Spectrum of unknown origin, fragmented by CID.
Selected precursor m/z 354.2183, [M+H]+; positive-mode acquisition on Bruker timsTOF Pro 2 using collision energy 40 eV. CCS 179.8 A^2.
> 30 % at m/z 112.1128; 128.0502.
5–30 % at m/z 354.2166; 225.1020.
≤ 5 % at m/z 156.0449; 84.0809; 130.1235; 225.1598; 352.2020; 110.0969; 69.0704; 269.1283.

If [M+H]+ is correct, the neutral compound is 354.2183 - 1.0073 = 353.2110 Da.
formula_candidates=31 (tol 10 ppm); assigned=C21H27N3O2; error=+2.0 ppm; rdbe=10
Fragments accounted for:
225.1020 C14H13N2O+, loss of C7H15NO
156.0449 C10H6NO+, loss of C11H22N2O
128.0502 C9H6N+, loss of C12H22N2O2
112.1128 C7H14N+, loss of C14H14N2O2
84.0809 C5H10N+, loss of C16H18N2O2; tetrahydropyridinium (piperidine type)
Identified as C1CCCN(CCOC2CCN(C(=O)c3nccc4ccccc34)C2)C1 (molecular formula C21H27N3O2).
